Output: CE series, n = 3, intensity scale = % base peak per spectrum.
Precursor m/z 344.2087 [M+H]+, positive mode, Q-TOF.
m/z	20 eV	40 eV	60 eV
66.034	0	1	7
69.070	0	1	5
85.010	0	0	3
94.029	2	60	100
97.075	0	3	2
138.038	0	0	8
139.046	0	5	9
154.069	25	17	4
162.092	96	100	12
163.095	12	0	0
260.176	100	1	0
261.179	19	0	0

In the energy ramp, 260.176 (C15H22N3O+) starts as the base peak and 94.029 (C5H4NO+) ends as it.
- Suggest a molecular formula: C18H25N5O2
- Inferred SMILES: Cc1noc(C2CN(C(=O)c3cccn3C3CCCC3)CCN2C)n1
- Exam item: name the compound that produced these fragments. 4-(1-cyclopentyl-1H-pyrrole-2-carbonyl)-1-methyl-2-(3-methyl-1,2,4-oxadiazol-5-yl)piperazine
